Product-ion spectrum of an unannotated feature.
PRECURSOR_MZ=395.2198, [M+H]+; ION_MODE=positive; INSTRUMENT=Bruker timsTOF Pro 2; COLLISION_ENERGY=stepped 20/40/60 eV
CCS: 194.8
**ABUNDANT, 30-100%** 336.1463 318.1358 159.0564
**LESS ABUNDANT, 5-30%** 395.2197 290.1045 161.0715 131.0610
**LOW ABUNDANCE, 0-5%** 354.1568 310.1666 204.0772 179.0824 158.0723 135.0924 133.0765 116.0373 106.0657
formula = C21H26N6O2
smiles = CC(C)NC(=O)c1cnn2c1CC(CNC(=O)c1ccc3c(c1)ncn3C)CC2
